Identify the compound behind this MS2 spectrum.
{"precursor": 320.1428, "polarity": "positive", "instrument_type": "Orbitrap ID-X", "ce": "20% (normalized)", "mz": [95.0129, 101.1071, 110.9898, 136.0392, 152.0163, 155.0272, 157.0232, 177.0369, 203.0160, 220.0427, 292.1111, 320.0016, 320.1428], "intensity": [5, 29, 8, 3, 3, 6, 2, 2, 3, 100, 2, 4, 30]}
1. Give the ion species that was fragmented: [M+H]+
2. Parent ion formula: C16H22N3O2S+
3. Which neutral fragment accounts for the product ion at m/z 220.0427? C5H12N2
4. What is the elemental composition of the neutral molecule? C16H21N3O2S
5. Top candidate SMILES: CN1CCN(C(CNC(=O)c2ccco2)c2ccsc2)CC1
